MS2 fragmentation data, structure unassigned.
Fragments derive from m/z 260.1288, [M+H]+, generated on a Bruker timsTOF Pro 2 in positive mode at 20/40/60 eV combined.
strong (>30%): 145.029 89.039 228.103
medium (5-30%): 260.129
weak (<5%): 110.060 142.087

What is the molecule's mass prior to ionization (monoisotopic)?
259.1208
Write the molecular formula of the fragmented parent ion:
C15H18NO3+
Major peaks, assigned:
228.103 C14H14NO2+, 145.029 C9H5O2+, 89.039 C7H5+
Suggest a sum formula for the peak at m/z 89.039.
C7H5+
Identify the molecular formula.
C15H17NO3
Write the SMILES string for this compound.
COC1CCCN(C(=O)c2cc3ccccc3o2)C1
